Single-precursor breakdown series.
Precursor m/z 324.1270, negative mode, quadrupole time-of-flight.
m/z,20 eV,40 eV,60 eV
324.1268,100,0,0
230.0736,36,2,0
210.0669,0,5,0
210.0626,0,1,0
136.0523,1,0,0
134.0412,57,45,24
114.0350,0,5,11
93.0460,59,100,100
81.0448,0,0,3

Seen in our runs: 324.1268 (C17H15FN5O-) tops the low-energy scan, 93.0460 (C5H5N2-) tops the high-energy scan.
Which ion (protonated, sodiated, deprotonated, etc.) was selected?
[M-H]-
What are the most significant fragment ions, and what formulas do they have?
230.0736 C12H9FN3O-; 93.0460 C5H5N2-
Provide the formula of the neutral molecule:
C17H16FN5O
Report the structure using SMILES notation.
Cc1nnccc1C(=O)NCCc1ccn(-c2ccc(F)cc2)n1
